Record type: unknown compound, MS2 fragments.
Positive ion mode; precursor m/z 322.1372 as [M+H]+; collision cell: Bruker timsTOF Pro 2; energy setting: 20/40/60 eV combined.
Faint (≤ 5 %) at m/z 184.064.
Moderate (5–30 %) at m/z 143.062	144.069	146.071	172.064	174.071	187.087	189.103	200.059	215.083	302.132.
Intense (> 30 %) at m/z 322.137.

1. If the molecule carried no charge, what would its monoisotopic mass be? 321.1289
2. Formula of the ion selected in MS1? C16H18F2N3O2+
3. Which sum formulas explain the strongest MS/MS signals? 302.132 C16H17FN3O2+, 215.083 C12H11N2O2+, 146.071 C8H8N3+, 144.069 C9H8N2+
4. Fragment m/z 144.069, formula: C9H8N2+
5. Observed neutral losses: FH (hydrogen fluoride) to 302.132
6. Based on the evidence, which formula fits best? C16H17F2N3O2
7. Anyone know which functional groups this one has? amide; methoxy; benzene ring; pyrazole
8. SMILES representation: COc1ccc(-n2nc(C(=O)NC3(C(F)F)CC3)cc2C)cc1
